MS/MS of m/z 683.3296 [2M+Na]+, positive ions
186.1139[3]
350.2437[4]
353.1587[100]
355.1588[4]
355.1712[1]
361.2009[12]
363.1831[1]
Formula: C17H22N4O3
Smiles: COc1cccc(-n2nnc(C(=O)N3CC(C)OC(C)C3)c2C)c1
Instrument: Bruker timsTOF Pro 2
Collision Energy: stepped 20/40/60 eV
Ccs: 272.1
